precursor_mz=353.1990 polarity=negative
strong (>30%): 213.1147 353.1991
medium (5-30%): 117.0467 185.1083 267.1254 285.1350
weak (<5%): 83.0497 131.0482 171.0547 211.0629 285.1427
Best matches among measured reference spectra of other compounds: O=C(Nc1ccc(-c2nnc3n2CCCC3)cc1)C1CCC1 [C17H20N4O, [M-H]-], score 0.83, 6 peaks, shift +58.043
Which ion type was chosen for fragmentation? [M-H]-
State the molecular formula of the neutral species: C20H26N4O2
State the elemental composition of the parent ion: C20H25N4O2-
Major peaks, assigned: 285.1350 C15H17N4O2-; 267.1254 C15H15N4O-; 213.1147 C12H13N4-; 83.0497 C5H7O-
Structure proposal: CC(OC1CCCC1)C(=O)Nc1ccc(-c2nnc3n2CCCC3)cc1
Instrument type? Bruker timsTOF Pro 2
CE: 20/40/60 eV combined
CCS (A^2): 203.5
